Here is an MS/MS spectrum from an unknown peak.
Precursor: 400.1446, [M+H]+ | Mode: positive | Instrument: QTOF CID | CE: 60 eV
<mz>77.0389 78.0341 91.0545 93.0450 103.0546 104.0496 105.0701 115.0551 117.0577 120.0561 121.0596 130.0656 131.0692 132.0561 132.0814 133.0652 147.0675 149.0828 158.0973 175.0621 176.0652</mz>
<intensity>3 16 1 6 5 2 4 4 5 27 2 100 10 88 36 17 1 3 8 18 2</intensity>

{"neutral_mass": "399.1365", "precursor_ion": "C19H22N5O3S+", "fragments": "175.0621 C8H7N4O+, 158.0973 C11H12N+, 133.0652 C9H9O+, 132.0814 C9H10N+, 132.0561 C7H6N3+, 130.0656 C9H8N+, 120.0561 C6H6N3+, 103.0546 C8H7+", "formula": "C19H21N5O3S", "rdbe": "12", "groups": "amide, sulfonamide, benzene ring, pyridine", "smiles": "CCS(=O)(=O)N1Cc2ccccc2CC1C(=O)NCc1nnc2ccccn12"}
